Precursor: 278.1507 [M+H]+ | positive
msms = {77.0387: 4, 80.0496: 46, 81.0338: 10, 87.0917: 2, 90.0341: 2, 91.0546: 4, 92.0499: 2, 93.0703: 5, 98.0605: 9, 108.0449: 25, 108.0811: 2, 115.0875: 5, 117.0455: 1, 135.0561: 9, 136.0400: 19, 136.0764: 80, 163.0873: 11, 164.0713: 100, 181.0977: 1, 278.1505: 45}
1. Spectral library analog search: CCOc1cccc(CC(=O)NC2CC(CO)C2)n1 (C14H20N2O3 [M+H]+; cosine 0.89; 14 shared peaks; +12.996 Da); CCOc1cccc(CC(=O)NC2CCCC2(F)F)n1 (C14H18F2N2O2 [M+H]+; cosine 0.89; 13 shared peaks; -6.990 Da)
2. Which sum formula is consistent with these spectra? C14H19N3O3
3. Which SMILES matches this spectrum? CCOc1cccc(CC(=O)NC2(C)CCNC2=O)n1
4. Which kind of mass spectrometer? Bruker timsTOF Pro 2
5. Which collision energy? stepped 20/40/60 eV
6. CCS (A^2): 163.7
